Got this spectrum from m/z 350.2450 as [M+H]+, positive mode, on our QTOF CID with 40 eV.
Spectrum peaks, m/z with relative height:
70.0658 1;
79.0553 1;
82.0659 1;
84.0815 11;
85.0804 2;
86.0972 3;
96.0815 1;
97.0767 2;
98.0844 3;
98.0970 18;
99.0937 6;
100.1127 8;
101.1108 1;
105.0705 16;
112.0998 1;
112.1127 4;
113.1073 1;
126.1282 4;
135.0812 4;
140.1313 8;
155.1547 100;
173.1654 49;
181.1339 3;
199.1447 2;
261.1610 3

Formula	C19H31N3O3
Smiles	C(=O)(NCc1cccc(COC)c1)N1CCN(CC(C)(C)O)C(C)C1
